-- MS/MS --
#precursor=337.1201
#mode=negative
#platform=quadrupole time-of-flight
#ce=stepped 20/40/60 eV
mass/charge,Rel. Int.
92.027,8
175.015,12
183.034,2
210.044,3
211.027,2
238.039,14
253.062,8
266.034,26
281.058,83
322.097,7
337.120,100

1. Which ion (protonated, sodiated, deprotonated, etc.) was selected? [M-H]-
2. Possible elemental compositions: C16H19FN2O5 (-1.3 ppm), C19H18N2O4 (+2.1 ppm), C15H22F3O3P (+4.5 ppm), C12H20F6N2S (+6.6 ppm), C24H18O2 (-9.8 ppm); 69 CHNOPSFCl formulas within 10 ppm
3. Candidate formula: C19H18N2O4
4. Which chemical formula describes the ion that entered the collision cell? C19H17N2O4-
5. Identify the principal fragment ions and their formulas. 322.097 C18H14N2O4-; 281.058 C15H9N2O4-; 266.034 C14H6N2O4-; 253.062 C14H9N2O3-; 238.039 C13H6N2O3-; 175.015 C8H3N2O3-; 92.027 C6H4O-
6. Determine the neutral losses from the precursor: CH3 (a methyl radical) to 322.097
7. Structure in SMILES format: Cn1c(=O)oc2cc(NC(=O)c3ccc(OCC4CC4)cc3)ccc21
